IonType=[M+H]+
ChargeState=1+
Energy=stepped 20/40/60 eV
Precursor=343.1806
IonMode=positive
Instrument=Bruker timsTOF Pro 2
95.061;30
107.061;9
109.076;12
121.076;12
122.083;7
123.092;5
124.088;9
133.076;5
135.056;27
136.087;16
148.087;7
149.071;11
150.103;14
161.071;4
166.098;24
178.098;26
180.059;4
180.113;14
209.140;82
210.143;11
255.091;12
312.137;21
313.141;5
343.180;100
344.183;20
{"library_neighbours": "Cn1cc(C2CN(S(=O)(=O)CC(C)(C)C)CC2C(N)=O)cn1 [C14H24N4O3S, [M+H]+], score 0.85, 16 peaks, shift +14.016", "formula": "C15H26N4O3S", "fragments": "209.140 C10H17N4O+, 178.098 C9H12N3O+, 166.098 C8H12N3O+, 135.056 C7H7N2O+, 95.061 C5H7N2+", "groups": "amide, sulfonamide, pyrrolidine, pyrazole", "smiles": "CNC(=O)C1CN(S(=O)(=O)CC(C)(C)C)CC1c1cnn(C)c1"}
